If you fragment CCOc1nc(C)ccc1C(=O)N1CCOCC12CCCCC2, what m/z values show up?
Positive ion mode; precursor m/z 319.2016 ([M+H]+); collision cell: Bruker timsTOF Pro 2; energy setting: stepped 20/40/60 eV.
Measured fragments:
mass=80.050;height=9 <C5H6N+>
mass=90.034;height=3 <C6H4N+>
mass=95.086;height=5 <C7H11+>
mass=107.061;height=9 <C6H7N2+>
mass=108.045;height=12 <C6H6NO+>
mass=117.045;height=9 <C7H5N2+>
mass=135.056;height=53 <C7H7N2O+>
mass=136.040;height=100 <C7H6NO2+>
mass=154.050;height=7
mass=163.087;height=3 <C9H11N2O+>
mass=164.071;height=35 <C9H10NO2+>
mass=179.082;height=87 <C9H11N2O2+>
mass=182.082;height=3
mass=197.093;height=12
mass=207.113;height=20 <C11H15N2O2+>
mass=225.124;height=9 <C11H17N2O3+>
mass=319.202;height=43 <C18H27N2O3+>
